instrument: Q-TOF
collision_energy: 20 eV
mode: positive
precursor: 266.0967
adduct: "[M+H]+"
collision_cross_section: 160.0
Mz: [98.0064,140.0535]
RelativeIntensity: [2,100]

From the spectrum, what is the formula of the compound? C12H15N3O2S. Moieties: amide; thiazole. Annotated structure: CCC(C)(NC(=O)c1cc(C)no1)c1nccs1. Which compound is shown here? 3-methyl-N-[2-(1,3-thiazol-2-yl)butan-2-yl]-1,2-oxazole-5-carboxamide.
